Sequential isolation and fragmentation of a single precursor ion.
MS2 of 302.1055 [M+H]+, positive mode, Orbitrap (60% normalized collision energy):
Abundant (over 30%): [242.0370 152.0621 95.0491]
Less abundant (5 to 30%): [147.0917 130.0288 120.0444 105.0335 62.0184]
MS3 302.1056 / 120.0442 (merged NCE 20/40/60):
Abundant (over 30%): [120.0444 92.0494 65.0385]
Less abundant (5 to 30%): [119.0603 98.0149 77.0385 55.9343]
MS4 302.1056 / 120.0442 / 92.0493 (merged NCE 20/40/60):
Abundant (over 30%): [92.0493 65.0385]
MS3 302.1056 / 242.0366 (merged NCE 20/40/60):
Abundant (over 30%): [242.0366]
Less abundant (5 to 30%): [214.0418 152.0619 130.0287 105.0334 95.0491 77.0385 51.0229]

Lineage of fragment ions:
C16H17ClN3O+, minus C9H11ClN2 gives C7H6NO+, minus CO gives C6H6N+
C16H17ClN3O+, minus C2H8N2 gives C14H9ClNO+
formula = C16H16ClN3O
smiles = CN1C(=O)c2ccccc2NC(c2ccccc2Cl)N1C
